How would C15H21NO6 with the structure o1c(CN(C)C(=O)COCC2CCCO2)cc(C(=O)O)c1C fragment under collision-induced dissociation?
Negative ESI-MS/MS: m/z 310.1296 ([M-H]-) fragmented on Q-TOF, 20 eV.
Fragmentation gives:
124.076/10% (C7H10NO-);
127.029/2%;
172.098/5% (C8H14NO3-);
212.091/23% (C10H14NO4-);
266.139/100% (C14H20NO4-);
310.128/25% (C15H20NO6-)
Ion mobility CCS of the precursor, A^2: 176.6
